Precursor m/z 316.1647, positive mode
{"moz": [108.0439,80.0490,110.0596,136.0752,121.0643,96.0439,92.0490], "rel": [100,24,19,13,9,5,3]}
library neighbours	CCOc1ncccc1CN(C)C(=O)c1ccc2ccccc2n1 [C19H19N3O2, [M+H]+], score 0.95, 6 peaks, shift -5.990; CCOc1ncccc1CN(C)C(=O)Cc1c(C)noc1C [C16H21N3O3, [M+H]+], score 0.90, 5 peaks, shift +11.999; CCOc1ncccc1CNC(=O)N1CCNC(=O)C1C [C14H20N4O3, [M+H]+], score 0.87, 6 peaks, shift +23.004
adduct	[M+H]+
formula	C17H21N3O3
fragments	136.0752 C8H10NO+; 121.0643 C8H9O+; 110.0596 C6H8NO+; 108.0439 C6H6NO+; 96.0439 C5H6NO+; 80.0490 C5H6N+
groups	methoxy, urea, benzene ring, pyridine
smiles	CCOc1ncccc1CNC(=O)NCc1cccc(OC)c1
name	3-[(2-ETHOXYPYRIDIN-3-YL)METHYL]-1-[(3-METHOXYPHENYL)METHYL]UREA
instrument	Orbitrap ID-X
collision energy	60% (normalized)
